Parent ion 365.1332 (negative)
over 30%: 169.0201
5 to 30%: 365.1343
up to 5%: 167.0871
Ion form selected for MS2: [M-H]-
Formula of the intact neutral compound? C21H22N2O2S
What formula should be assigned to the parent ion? C21H21N2O2S-
Candidate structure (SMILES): NS(=O)(=O)c1ccc(CCNC(c2ccccc2)c2ccccc2)cc1
Structure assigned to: 4-{2-[(diphenylmethyl)amino]ethyl}benzene-1-sulfonamide
Which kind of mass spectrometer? Bruker timsTOF Pro 2
Energy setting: 40 eV
Collision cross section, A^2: 193.3
